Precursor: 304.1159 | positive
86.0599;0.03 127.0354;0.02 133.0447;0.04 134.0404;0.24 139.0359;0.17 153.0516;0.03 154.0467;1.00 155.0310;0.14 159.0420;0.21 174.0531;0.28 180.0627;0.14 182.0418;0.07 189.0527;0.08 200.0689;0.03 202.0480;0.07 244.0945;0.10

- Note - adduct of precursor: [M+H]+
- Formula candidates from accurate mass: C10H22ClNO7 (+0.5 ppm), C14H16F3NO3 (+1.3 ppm), C13H22NO3PS (+9.3 ppm); 43 CHNOPSFCl formulas within 10 ppm
- What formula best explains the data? C14H16F3NO3
- In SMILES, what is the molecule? COC(C(=O)NC1CC(O)C1)c1ccccc1C(F)(F)F
- Instrument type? Bruker timsTOF Pro 2
- Energy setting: 40 eV
- Collision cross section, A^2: 161.6
